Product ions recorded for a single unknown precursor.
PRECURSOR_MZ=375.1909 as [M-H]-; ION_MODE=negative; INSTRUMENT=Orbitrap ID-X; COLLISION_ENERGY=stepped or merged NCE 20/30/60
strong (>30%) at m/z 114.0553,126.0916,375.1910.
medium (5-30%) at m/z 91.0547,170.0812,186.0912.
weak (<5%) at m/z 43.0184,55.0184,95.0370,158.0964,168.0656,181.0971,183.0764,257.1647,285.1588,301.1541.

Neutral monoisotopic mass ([M-H]-): 375.1909 + 1.0073 = 376.1982 Da
5 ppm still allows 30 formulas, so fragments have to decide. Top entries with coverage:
C13H25FN8O4 -0.3 ppm, 95%
C16H24N8O3 +2.8 ppm, 97%
C20H28N2O5 -4.4 ppm, 100%
best_formula=C20H28N2O5 ppm_error=-4.4 rdbe=8
So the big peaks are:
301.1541 C17H21N2O3-, loss of C3H6O2
257.1647 C16H21N2O-, loss of C4H6O4
186.0912 C12H12NO-, loss of C8H15NO4
183.0764 C8H11N2O3-, loss of C12H16O2
170.0812 C8H12NO3-, loss of C12H15NO2
126.0916 C7H12NO-, loss of C13H15NO4
114.0553 C5H8NO2-, loss of C15H19NO3
95.0370 C5H5NO-, loss of C15H22NO4
91.0547 C7H7-, loss of C13H20N2O5
Annotation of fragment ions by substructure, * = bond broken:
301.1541 *C(CCc1ccccc1)NC(C)C(=O)N1CCCC1C(=O)O
257.1647 *C(CCc1ccccc1)NC(C)C(=O)N1CCCC1*
183.0764 *NC(C)C(=O)N1CCCC1C(=O)O
170.0812 *C(C)C(=O)N1CCCC1C(=O)O
Hit: enalapril, C20H28N2O5, CCOC(=O)C(CCc1ccccc1)NC(C)C(=O)N1CCCC1C(=O)O
Compound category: Organic acids and derivatives > Carboxylic acids and derivatives > Amino acids, peptides, and analogues
